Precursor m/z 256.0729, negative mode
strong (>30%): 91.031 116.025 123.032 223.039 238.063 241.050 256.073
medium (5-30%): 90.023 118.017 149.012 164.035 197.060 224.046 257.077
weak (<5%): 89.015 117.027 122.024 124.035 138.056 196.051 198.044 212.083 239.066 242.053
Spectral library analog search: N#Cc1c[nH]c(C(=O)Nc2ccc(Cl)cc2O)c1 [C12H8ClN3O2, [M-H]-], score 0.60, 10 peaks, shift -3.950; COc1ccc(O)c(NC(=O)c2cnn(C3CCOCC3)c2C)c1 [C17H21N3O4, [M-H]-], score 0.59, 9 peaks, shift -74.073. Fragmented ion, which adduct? [M-H]-. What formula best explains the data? C13H11N3O3. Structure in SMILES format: COc1ccc(O)c(NC(=O)c2cc(C#N)c[nH]2)c1. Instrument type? Bruker timsTOF Pro 2. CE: 20/40/60 eV combined. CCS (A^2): 157.1.
